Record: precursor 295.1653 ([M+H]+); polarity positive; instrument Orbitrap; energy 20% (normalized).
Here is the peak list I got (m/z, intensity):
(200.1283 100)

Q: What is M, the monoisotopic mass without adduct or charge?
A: 294.1580
Q: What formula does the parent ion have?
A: C15H23N2O4+
Q: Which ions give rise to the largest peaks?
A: 200.1283 C10H18NO3+
Q: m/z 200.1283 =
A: C10H18NO3+
Q: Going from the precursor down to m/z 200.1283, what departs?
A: C5H5NO
Q: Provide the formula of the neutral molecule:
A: C15H22N2O4
Q: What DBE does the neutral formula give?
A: 6
Q: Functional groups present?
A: amide; methoxy; pyridine; pyrrolidine
Q: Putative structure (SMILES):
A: CCOCC(=O)N1CC(OC)CC1COc1cccnc1
